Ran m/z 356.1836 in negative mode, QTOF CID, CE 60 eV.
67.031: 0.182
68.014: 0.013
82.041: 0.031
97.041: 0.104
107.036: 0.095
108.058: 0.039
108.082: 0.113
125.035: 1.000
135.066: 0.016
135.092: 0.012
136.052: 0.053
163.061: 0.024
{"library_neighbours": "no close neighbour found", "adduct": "[M-H]-", "candidate_formulas": "C17H23N7O2 (-1.3 ppm), C25H24FN (+4.5 ppm), C12H29FN5O4P (-9.1 ppm); 41 CHNOPSFCl formulas within 10 ppm", "formula": "C17H23N7O2", "groups": "amide, pyrazole", "smiles": "CNC(=O)C1Cn2c(C)nnc2CN1C(=O)c1ccnn1C1CCCC1"}
